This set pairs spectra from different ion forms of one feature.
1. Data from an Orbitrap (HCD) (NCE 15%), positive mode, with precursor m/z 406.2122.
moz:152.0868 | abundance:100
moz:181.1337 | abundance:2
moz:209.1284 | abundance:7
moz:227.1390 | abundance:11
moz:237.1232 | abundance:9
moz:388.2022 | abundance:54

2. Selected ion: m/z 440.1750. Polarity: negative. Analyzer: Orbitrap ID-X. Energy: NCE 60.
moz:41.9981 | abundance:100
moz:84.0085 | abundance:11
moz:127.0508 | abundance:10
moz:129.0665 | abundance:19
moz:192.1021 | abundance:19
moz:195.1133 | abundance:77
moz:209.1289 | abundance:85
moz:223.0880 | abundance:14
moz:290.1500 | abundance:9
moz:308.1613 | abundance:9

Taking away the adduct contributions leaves 405.2049 from 406.2122 as [M+H]+, 405.2056 from 440.1750 as [M+Cl]-.
1. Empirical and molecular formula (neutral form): C21H28FN3O4
2. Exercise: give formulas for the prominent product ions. from the [M+H]+ precursor, 388.2022 C21H27FN3O3+, 237.1232 C12H17N2O3+, 209.1284 C11H17N2O2+, 152.0868 C9H11FN+
3. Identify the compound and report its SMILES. Fc1ccc(C(O)C(C)NC(=O)CN2C(=O)NC3(CC(C)CC(C)C3)C2=O)cc1
